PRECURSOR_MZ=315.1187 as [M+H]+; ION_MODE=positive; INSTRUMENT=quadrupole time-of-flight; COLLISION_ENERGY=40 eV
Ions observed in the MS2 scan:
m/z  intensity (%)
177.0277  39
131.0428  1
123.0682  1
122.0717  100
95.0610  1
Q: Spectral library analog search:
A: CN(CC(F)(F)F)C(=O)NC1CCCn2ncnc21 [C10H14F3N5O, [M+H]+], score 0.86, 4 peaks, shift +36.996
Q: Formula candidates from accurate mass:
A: C11H20F2N2O4S (+0.8 ppm), C12H13F3N6O (+3.6 ppm), C15H20FO4P (+9.9 ppm); 53 CHNOPSFCl formulas within 10 ppm
Q: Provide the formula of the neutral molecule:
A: C12H13F3N6O
Q: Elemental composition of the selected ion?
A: C12H14F3N6O+
Q: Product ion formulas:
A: 177.0277 C6H4F3N2O+, 122.0717 C6H8N3+
Q: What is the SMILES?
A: Cn1nc(C(F)(F)F)cc1C(=O)NC1CCCn2ncnc21
